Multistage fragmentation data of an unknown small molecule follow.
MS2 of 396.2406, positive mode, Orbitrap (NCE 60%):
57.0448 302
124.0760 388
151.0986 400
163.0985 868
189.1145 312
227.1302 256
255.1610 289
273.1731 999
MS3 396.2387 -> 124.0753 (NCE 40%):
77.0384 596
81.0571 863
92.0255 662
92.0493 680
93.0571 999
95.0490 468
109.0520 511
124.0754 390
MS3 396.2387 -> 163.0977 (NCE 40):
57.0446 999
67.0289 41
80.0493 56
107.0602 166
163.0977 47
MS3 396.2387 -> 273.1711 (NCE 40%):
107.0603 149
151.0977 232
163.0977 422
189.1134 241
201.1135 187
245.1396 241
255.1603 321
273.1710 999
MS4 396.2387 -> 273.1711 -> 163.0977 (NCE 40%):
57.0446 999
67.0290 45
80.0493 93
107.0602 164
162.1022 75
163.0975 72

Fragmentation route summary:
C22H30N5O2+ -(C15H20N4O)-> C7H10NO+
C22H30N5O2+ -(C14H19NO2)-> C8H11N4+
C22H30N5O2+ -(C7H9NO)-> C15H21N4O+ -(C7H10O)-> C8H11N4+
- Fragmented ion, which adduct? [M+H]+
- Elemental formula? C22H29N5O2
- Predicted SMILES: COc1cccc(NC(=O)CCC2CCN(c3cc(NC4CC4)ncn3)CC2)c1
- Any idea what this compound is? 3-{1-[6-(cyclopropylamino)pyrimidin-4-yl]piperidin-4-yl}-N-(3-methoxyphenyl)propanamide
